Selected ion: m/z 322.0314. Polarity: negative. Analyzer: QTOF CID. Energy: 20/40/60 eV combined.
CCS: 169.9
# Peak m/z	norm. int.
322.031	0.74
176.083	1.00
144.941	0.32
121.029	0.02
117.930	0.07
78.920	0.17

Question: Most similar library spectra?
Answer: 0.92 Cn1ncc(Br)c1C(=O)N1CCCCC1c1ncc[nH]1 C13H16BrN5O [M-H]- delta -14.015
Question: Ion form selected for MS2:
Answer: [M-H]-
Question: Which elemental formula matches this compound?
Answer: C12H14BrN5O
Question: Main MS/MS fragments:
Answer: 176.083 C9H10N3O-; 144.941 C3H2BrN2-; 78.920 Br-
Question: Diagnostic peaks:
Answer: 78.920 = bromide
Question: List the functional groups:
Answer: amide; pyrazole; aryl bromide
Question: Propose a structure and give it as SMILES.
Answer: O=C(Nc1cc(C2CCCC2)[nH]n1)c1[nH]ncc1Br
